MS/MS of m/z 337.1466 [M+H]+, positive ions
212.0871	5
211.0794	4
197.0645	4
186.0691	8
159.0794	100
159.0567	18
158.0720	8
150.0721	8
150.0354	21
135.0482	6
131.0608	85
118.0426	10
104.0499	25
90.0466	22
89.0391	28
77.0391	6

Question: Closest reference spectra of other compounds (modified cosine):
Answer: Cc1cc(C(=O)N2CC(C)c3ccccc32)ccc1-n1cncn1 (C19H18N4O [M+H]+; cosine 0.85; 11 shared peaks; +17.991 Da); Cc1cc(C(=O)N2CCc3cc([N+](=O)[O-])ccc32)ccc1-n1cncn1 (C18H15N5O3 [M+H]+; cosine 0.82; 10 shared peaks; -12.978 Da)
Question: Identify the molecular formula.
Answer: C19H17FN4O
Question: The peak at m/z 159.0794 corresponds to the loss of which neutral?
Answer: C8H7FN4
Question: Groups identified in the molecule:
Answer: amide, benzene ring, aryl fluoride
Question: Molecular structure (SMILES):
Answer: Cc1cc(C(=O)N2CCCc3ccc(F)cc32)ccc1-n1cncn1
Question: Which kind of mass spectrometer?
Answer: Bruker timsTOF Pro 2
Question: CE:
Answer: 60 eV
Question: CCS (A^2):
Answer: 186.9
